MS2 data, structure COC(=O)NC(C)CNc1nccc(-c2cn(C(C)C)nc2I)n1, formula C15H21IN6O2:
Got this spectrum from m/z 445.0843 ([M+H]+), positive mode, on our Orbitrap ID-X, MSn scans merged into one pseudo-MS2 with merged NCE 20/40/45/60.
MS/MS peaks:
m/z (Th)	int	ion
57.0572	9	C3H7N+
65.0385	11
66.0463	8
72.0806	12	C4H10N+
92.0494	8	C6H6N+
93.0572	42	C6H7N+
107.0728	6
108.0806	42
116.0704	29	C5H10NO2+
136.0756	100
159.0664	19	C8H7N4+
160.0617	8
174.0900	14
186.0773	86
200.0930	26	C10H10N5+
201.1009	6	C10H11N5+
328.0052	68	C10H11IN5+
370.0520	50	C13H17IN5+
371.0108	35	C11H12IN6O+
445.0841	29	C15H22IN6O2+
